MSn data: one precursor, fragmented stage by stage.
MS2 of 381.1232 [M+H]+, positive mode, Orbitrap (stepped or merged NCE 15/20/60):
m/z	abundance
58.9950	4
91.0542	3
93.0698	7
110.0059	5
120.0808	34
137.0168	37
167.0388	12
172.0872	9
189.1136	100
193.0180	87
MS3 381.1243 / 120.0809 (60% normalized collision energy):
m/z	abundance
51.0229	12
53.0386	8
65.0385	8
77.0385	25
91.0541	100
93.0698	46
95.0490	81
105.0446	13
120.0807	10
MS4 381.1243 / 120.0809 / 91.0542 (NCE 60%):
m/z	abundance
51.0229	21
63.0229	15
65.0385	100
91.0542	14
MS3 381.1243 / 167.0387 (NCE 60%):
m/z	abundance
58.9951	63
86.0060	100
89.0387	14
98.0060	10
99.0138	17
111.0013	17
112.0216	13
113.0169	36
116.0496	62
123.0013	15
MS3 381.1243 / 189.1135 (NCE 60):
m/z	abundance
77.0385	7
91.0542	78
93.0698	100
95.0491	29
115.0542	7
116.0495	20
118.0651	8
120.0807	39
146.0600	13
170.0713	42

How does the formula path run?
C17H17N8OS+, minus C9H7N7OS gives C8H10N+, minus CH3N gives C7H7+
C17H17N8OS+, minus C11H10N4O gives C6H7N4S+
C17H17N8OS+, minus C7H4N4OS gives C10H13N4+
FORMULA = C17H16N8OS
SMILES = O=C(NCc1ccccc1Cn1cncn1)Nc1cn[nH]c1-c1nccs1
